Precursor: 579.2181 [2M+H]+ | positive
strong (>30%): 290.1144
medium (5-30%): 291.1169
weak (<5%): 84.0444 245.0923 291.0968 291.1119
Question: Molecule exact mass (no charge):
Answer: 289.1063
Question: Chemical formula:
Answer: C14H15N3O4
Question: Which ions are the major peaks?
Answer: 290.1144 C14H16N3O4+
Question: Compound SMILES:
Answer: CC1Oc2ccc(NC(=O)C3CCC(=O)N3)cc2NC1=O
Question: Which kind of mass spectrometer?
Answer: Bruker timsTOF Pro 2
Question: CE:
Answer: 20 eV
Question: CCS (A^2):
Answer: 229.9
